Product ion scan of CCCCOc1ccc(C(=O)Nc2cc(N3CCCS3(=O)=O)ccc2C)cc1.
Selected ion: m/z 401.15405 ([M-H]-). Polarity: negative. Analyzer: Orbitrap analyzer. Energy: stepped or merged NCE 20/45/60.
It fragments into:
strong (>30%): 251.08218 [C15H11N2O2-] 309.15994 [C19H21N2O2-] 401.15377 [C21H25N2O4S-]
medium (5-30%): 63.96202 [O2S-] 93.03443 [C6H5O-] 208.07650 [C14H10NO-] 237.06657 [C14H9N2O2-] 252.08976 [C15H12N2O2-]
weak (<5%): 41.99835 [CNO-] 234.07956 236.07154 [C15H10NO2-] 279.11323 [C17H15N2O2-] 337.19106 [C21H25N2O2-]
